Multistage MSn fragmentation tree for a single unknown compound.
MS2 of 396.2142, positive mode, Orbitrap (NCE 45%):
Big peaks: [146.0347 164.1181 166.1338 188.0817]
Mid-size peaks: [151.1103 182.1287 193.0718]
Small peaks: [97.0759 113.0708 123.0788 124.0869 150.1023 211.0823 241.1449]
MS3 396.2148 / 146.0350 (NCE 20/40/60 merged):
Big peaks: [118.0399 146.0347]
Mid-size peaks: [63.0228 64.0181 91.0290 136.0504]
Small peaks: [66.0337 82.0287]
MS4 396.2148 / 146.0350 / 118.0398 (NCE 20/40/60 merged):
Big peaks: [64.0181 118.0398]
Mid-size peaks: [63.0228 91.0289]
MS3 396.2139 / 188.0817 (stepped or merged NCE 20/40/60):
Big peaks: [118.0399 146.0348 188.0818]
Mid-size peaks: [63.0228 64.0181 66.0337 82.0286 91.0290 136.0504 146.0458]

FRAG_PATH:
C20H26N7O2+, minus C13H22N4O gives C7H4N3O+, minus CO gives C6H4N3+
C20H26N7O2+, minus C10H16N4O gives C10H10N3O+
Q: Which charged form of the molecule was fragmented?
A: [M+H]+
Q: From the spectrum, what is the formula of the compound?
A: C20H25N7O2
Q: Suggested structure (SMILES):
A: Cc1cc(N2CCCC(NC(=O)c3cnc4c(cnn4C(C)C)c3)C2=O)n(C)n1
